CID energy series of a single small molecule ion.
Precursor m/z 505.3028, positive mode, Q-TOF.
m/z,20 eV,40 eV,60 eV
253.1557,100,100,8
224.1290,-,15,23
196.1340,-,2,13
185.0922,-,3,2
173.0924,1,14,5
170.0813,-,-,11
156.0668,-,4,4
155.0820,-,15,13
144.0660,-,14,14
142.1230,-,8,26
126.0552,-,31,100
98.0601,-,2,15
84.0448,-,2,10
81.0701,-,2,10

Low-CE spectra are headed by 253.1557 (C13H21N2O3+); high-CE spectra are headed by 126.0552 (C6H8NO2+).
Question: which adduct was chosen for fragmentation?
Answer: [2M+H]+
Question: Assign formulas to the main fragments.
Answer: 253.1557 C13H21N2O3+, 224.1290 C12H18NO3+, 196.1340 C11H18NO2+, 173.0924 C7H13N2O3+, 170.0813 C8H12NO3+, 155.0820 C7H11N2O2+, 144.0660 C6H10NO3+, 142.1230 C8H16NO+
Question: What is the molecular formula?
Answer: C13H20N2O3
Question: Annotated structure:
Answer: O=C1CC(C(=O)N2CCOCC2C2CCC2)CN1
